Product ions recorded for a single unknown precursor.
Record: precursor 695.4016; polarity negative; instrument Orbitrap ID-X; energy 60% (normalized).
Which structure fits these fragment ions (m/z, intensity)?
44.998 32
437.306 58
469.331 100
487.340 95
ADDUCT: [M+HCOO]-
FORMULA: C36H58O10
GROUPS: ester; alcohol; glycoside
NAME: Pedunculoside
SMILES: C12=CCC3C4(C)CCC(O)C(C)(CO)C4CCC3(C)C1(C)CCC1(C(=O)OC3OC(CO)C(O)C(O)C3O)CCC(C)C(C)(O)C21
